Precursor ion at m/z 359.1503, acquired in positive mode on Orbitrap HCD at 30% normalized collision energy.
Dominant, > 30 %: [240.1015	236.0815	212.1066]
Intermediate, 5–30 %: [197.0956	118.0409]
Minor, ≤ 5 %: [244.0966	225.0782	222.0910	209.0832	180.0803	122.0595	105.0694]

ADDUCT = [M+H]+
PRECURSOR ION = C21H19N4O2+
FORMULA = C21H18N4O2
RDBE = 15
SMILES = COc1ccccc1NC(=O)c1ccc(Cn2nnc3ccccc32)cc1
